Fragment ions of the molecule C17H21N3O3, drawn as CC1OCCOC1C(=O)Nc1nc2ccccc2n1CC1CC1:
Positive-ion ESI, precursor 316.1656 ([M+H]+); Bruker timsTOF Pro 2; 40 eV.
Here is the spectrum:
mass/charge,Abundance
262.120,0.171
234.125,0.141
226.135,0.090
214.098,0.509
188.119,0.660
184.088,0.133
172.088,0.269
172.051,0.182
160.051,0.965
146.072,1.000
134.072,0.825
101.060,0.543
Collision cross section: 173.3
